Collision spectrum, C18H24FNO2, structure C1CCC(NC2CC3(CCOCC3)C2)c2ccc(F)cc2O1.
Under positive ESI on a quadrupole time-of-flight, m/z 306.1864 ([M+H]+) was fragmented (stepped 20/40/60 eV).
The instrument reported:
dominant, > 30 %	109.0444 / 165.0714
intermediate, 5–30 %	105.0339 [C7H5O+] / 109.0521 / 115.0583 / 125.0381 / 125.0419 [C7H6FO+] / 137.0749
minor, ≤ 5 %	89.0396 / 136.0897 / 145.0468 [C10H6F+] / 146.0555 [C10H7F+]
